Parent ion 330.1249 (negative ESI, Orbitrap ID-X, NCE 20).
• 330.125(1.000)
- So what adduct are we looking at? [M-H]-
- Formulas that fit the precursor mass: C20H17N3O2 (+0.3 ppm), C12H19ClFN7O (-0.6 ppm), C10H26N3O5PS (-2.7 ppm), C9H20ClF2N7O2 (-4.0 ppm); 28 CHNOPSFCl formulas within 5 ppm
- Neutral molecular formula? C20H17N3O2
- SMILES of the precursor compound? Cc1cc(NC(=O)c2ccncc2)ccc1NC(=O)c1ccccc1
- Chemical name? N-[4-(benzoylamino)-3-methylphenyl]isonicotinamide
